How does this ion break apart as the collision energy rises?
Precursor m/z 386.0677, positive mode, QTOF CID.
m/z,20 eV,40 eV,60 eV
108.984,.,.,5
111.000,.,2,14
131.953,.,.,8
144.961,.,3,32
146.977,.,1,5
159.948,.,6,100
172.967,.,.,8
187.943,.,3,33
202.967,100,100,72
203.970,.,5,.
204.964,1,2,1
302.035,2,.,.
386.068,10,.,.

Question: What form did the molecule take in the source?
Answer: [M+H]+
Question: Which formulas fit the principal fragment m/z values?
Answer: 202.967 C8H5Cl2O2+, 144.961 C6H3Cl2+, 111.000 C6H4Cl+
Question: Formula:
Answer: C16H17Cl2N3O4
Question: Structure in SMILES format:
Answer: COc1cc(Cl)c(Cl)cc1C(=O)N1CC(OC)CC1c1nc(C)no1
Question: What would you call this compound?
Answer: 5-[(2R,4S)-1-(4,5-dichloro-2-methoxybenzoyl)-4-methoxypyrrolidin-2-yl]-3-methyl-1,2,4-oxadiazole
